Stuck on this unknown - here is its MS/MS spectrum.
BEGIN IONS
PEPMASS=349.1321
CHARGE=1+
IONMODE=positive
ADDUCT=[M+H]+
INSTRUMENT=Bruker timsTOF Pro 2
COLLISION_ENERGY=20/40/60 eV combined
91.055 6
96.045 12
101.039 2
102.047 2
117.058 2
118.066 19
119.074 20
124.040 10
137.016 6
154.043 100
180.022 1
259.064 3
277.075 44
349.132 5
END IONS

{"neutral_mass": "348.1241", "precursor_ion": "C18H22ClN2O3+", "fragments": "277.075 C14H14ClN2O2+, 154.043 C8H9ClN+, 119.074 C8H9N+", "diagnostic_ions": "91.055 = benzyl/tropylium", "formula": "C18H21ClN2O3", "rdbe": "9", "groups": "amide; benzene ring; morpholine; aryl chloride", "smiles": "O1CC(C)(C)N(C(=O)Cc2cc(C)on2)CC1c1ccccc1Cl", "name": "1-[2-(2-chlorophenyl)-5,5-dimethylmorpholin-4-yl]-2-(5-methyl-1,2-oxazol-3-yl)ethan-1-one"}
